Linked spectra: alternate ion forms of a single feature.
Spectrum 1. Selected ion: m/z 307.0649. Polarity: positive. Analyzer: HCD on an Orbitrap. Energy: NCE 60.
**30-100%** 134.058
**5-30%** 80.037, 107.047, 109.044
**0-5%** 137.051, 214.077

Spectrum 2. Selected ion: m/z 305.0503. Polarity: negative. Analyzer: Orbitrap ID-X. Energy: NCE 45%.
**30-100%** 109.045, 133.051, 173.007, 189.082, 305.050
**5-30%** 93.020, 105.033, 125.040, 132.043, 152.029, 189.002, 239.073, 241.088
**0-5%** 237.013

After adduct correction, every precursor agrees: 306.0576 from 307.0649 as [M+H]+, 306.0576 from 305.0503 as [M-H]-.
{"formula": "C13H11FN4O2S", "fragments": "from the [M-H]- precursor, 133.051 C6H5N4-; 132.043 C6H4N4-; 109.045 C7H6F-", "smiles": "Cc1cc(S(=O)(=O)Nc2cccn3cnnc23)ccc1F", "name": "4-FLUORO-3-METHYL-N-{[1,2,4]TRIAZOLO[4,3-A]PYRIDIN-8-YL}BENZENE-1-SULFONAMIDE"}
